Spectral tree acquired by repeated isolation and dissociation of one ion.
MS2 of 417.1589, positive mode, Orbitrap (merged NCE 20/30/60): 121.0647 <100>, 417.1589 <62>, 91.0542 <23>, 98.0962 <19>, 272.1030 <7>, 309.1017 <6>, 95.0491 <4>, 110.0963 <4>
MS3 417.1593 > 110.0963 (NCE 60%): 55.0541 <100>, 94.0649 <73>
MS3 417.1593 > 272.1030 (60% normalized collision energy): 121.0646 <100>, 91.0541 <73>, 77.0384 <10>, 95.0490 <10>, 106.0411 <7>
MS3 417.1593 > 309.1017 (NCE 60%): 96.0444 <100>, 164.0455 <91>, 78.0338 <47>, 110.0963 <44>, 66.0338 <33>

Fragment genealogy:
C20H25N4O4S+ -(C7H8O)-> C13H17N4O3S+
Which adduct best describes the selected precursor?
[M+H]+
Formula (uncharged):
C20H24N4O4S
Any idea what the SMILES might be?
c1c(Cn2nc3ccc(S(=O)(=O)N4CCC(C)CC4)cn3c2=O)cccc1OC
